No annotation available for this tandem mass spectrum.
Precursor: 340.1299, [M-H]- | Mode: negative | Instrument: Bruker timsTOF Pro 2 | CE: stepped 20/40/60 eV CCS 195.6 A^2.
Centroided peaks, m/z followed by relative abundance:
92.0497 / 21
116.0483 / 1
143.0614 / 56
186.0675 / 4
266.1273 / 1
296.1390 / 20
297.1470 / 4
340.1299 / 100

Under [M-H]-, neutral M equals 340.1299 + 1.0073 = 341.1372 Da.
Mass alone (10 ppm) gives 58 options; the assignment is C18H19N3O4, error -1.1 ppm, RDBE 11.
My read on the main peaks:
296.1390 C17H18N3O2-, loss of carbon dioxide (CO2)
186.0675 C10H8N3O-, loss of C8H10O3
143.0614 C9H7N2-, loss of C9H11NO4
92.0497 C6H6N-, loss of C12H12N2O4
Fragment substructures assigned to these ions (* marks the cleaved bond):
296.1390 *C12CCOCC1CN(C(=O)c1ccn(-c3ccccc3)n1)C2
186.0675 *N(*)C(=O)c1ccn(-c2ccccc2)n1
143.0614 *c1ccn(-c2ccccc2)n1
Formula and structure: C18H19N3O4; O=C(c1ccn(-c2ccccc2)n1)N1CC2COCCC2(C(=O)O)C1
